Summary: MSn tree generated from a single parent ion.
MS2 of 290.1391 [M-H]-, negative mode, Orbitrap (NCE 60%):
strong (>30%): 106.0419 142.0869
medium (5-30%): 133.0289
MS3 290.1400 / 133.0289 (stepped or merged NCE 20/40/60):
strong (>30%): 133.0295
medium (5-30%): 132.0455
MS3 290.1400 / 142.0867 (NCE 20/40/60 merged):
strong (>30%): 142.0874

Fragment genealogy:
C16H20NO4-, minus C8H15NO2 gives C8H5O2-
C16H20NO4-, minus C9H8O2 gives C7H12NO2-
Question: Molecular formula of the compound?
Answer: C16H21NO4
Question: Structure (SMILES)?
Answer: COc1ccccc1CC(=O)N1CCC(CC(=O)O)CC1
